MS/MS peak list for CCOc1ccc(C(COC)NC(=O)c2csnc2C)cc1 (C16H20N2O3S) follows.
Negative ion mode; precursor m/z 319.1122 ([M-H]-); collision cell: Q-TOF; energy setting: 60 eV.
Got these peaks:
71.9911 22
93.0344 3 C6H5O-
98.0072 100 C4H4NS-
98.9909 8
117.0340 5
118.0305 89
120.0459 6
133.0103 3
141.0352 4
161.0068 25
186.0008 5
187.0098 8
